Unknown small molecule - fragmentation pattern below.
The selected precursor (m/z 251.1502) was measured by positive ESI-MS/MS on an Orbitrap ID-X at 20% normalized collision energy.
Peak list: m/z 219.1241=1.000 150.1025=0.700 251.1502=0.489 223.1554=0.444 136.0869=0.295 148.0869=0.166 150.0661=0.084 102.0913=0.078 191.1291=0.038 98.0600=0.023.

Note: [M+H]+ assumed; M = 251.1502 - 1.0073 = 250.1429 Da.
Entry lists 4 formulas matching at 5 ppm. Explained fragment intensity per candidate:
C12H18N4O2 -0.2 ppm, 100%
C12H26OS2 +1.7 ppm, 51%
C7H19ClN8 +3.2 ppm, 3%
C9H19FN4O3 -4.8 ppm, 4%
C12H18N4O2 explains m/z 150.1025 as C8H12N3+, a fragment for which C12H26OS2 has no subformula.
Chosen: C12H18N4O2. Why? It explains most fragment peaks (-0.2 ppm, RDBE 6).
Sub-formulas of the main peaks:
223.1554 C11H19N4O+, loss of carbon monoxide (CO)
219.1241 C11H15N4O+, loss of methanol (CH4O)
150.1025 C8H12N3+, loss of C4H7NO2
148.0869 C8H10N3+, loss of C4H9NO2
136.0869 C7H10N3+, loss of C5H9NO2
Structural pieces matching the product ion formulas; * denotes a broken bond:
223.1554 *CN(CCN(*)CCOC)c1nccc(C)n1
219.1241 *CCN1CCN(c2nccc(C)n2)CC1=O
150.1025 *CCN(C*)c1nccc(C)n1
148.0869 *CCN(C*)c1nccc(C)n1
Taken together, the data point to C1CN(CCOC)C(=O)CN1c1nccc(C)n1 (C12H18N4O2).
